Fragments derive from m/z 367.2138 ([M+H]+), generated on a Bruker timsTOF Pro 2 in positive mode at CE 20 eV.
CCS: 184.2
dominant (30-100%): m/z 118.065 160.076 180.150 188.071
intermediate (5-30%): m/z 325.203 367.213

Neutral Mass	366.2056
Precursor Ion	C21H27N4O2+
Formula	C21H26N4O2
Groups	amide; benzene ring; piperidine; pyrazole
Smiles	CCn1cc(C2CCN(C(=O)C3Cc4ccccc4N3C(C)=O)CC2)cn1
Name	1-[(2S)-2-[4-(1-ethyl-1H-pyrazol-4-yl)piperidine-1-carbonyl]-2,3-dihydro-1H-indol-1-yl]ethan-1-one
